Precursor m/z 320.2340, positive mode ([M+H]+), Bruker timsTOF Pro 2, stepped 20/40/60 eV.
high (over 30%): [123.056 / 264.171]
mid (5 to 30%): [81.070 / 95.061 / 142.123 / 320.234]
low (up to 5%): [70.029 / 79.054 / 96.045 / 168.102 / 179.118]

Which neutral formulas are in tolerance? C15H30FN3O3 (-1.2 ppm), C18H29N3O2 (+2.3 ppm), C15H33N3O2S (-8.2 ppm), C13H27F2N7 (-9.0 ppm); 10 CHNOPSFCl formulas within 10 ppm
Best-fit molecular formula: C18H29N3O2
What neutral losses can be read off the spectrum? C4H8 (butene) to 264.171
Which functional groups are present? amide; morpholine; pyrazole
Top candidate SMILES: Cc1nn(C(C)(C)C)c(C)c1C(=O)N1CCOC2CCCCC21
